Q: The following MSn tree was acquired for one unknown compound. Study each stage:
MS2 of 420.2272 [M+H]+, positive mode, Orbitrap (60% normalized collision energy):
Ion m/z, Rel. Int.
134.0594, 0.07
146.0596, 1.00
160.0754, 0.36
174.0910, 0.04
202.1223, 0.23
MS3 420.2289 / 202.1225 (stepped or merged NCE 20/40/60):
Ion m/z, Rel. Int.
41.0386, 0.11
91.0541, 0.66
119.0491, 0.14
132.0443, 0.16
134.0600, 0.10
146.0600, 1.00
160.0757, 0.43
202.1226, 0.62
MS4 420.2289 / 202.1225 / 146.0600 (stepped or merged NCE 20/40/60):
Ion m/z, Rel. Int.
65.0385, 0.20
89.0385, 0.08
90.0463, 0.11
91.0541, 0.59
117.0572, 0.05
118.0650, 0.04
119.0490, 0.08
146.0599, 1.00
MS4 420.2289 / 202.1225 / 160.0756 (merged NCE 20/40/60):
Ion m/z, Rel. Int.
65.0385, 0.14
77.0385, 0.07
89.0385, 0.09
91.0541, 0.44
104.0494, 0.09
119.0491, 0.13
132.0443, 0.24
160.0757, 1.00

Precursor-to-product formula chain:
C25H30N3O3+, minus C12H14N2O2 gives C13H16NO+, minus C4H8 gives C9H8NO+
C25H30N3O3+, minus C12H14N2O2 gives C13H16NO+, minus C3H6 gives C10H10NO+
1. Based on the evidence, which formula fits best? C25H29N3O3
2. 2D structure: COc1ccc2[nH]cc(CCNC(=O)C(CC(C)C)N3Cc4ccccc4C3=O)c2c1
3. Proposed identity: EiM08-27871
